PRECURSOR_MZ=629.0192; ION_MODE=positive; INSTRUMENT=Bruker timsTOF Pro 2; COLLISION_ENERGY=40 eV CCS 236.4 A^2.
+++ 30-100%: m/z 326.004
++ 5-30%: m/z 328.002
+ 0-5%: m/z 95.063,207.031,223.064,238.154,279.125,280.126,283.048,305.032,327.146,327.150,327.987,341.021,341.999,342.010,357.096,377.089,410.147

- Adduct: [2M+Na]+
- what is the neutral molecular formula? C10H10FN3O3S2
